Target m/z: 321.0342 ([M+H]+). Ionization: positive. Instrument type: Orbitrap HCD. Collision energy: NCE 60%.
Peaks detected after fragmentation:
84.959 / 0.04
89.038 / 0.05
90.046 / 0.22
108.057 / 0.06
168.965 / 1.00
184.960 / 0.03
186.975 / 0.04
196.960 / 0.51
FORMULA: C13H13BrN4O
RDBE: 9
GROUPS: amide; benzene ring; aryl bromide
SMILES: Cc1c(Br)cccc1C(=O)N1CC(n2nccn2)C1
